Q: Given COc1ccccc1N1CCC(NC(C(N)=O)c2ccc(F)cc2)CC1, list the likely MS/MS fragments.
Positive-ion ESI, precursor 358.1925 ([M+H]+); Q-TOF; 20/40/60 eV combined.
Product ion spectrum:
120.0451 [6],
121.0537 [9],
134.0607 [6],
136.0764 [18],
162.0921 [13],
174.0922 [7],
190.1238 [100],
358.1934 [46] = C20H25FN3O2+
